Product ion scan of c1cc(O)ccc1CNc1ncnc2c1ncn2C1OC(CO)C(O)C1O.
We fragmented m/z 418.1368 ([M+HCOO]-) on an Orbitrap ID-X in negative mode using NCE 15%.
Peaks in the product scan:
+++ (> 30 %): 266.088 [C10H12N5O4-]. ++ (5–30 %): 372.130 [C17H18N5O5-]. + (≤ 5 %): 240.089 [C12H10N5O-]; 44.998.
